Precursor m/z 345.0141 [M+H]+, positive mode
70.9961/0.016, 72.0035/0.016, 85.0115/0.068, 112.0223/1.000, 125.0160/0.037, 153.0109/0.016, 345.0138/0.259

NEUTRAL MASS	344.0056
FORMULA	C13H13ClN2O3S2
RDBE	8
GROUPS	sulfonamide; benzene ring; thiazole; aryl chloride
SMILES	S(=O)(=O)(NCc1ncc(C)s1)c1cc(Cl)cc2c1OCC2
INSTRUMENT	Bruker timsTOF Pro 2
COLLISION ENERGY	stepped 20/40/60 eV
CCS	176.9
